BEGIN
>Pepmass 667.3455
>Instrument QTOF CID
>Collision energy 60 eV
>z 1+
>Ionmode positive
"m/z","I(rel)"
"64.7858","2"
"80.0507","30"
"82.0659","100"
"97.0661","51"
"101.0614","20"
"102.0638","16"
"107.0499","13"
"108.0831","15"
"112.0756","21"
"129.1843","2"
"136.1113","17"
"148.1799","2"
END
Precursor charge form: [2M+H]+. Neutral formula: C17H23N3O4. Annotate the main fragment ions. 107.0499 C7H7O+; 101.0614 C5H9O2+; 97.0661 C6H9O+. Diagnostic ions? 107.0499 = hydroxybenzyl. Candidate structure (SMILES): CC(Oc1ccc(CO)cc1)c1cn(CC2(O)CCCOC2)nn1. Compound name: 3-[(4-{1-[4-(hydroxymethyl)phenoxy]ethyl}-1H-1,2,3-triazol-1-yl)methyl]oxan-3-ol.
